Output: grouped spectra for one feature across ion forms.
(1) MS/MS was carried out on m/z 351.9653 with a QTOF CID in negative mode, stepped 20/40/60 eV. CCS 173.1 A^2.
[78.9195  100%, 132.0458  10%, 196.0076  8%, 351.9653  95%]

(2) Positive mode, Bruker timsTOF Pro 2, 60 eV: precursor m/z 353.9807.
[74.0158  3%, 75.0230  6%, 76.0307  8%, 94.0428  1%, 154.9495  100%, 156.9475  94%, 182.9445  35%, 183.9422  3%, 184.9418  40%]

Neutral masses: 352.9726 from 351.9653 as [M-H]-; 352.9734 from 353.9807 as [M+H]+.
FORMULA	C14H12BrNO3S
FRAGMENTS	from the [M-H]- precursor, 196.0076 C8H6NO3S-; 78.9195 Br-
SMILES	CS(=O)(=O)c1cccc(NC(=O)c2ccccc2Br)c1
